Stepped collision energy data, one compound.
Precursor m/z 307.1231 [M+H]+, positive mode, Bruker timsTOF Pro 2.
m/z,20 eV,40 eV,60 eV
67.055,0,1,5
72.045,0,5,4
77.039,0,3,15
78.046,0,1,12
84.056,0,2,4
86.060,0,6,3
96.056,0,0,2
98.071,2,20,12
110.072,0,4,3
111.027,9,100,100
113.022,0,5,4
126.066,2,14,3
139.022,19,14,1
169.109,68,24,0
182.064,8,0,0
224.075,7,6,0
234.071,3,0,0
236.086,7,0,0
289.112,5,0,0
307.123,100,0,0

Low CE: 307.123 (C14H19N4O2S+) most intense. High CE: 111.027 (C6H7S+) most intense.
Fragment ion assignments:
169.109 C7H13N4O+, 139.022 C7H7OS+, 126.066 C5H8N3O+, 111.027 C6H7S+, 98.071 C4H8N3+
Which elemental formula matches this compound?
C14H18N4O2S
Proposed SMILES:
Cc1n[nH]c(C2CN(C(=O)Cc3ccc(C)s3)CCO2)n1
